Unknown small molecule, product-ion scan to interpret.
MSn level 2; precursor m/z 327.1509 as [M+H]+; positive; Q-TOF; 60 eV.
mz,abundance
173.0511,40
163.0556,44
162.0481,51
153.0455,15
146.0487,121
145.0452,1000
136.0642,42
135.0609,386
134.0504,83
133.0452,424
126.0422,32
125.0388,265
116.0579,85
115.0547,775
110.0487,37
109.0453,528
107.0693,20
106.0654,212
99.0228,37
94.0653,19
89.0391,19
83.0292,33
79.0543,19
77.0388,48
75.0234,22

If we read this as [M+H]+, the neutral should be 327.1509 - 1.0073 = 326.1436 Da.
Accurate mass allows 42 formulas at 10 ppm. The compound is C19H19FN2O2 (+1.7 ppm, 11 rings plus double bonds).
Assigned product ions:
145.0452 C10H6F+, loss of C9H14N2O2
135.0609 C9H8F+, loss of C10H12N2O2
133.0452 C9H6F+, loss of C10H14N2O2
115.0547 C9H7+, loss of C10H13FN2O2
109.0453 C7H6F+, loss of C12H14N2O2; fluorobenzyl
For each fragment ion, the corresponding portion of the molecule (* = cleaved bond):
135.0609 *C1CC1c1cccc(F)c1
133.0452 *C1CC1c1cccc(F)c1
115.0547 *c1cccc(C2CC2*)c1
109.0453 *C(*)c1cccc(F)c1
Record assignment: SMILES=NC(=O)CCN(C(=O)C1CC1c1cccc(F)c1)c1ccccc1; formula=C19H19FN2O2
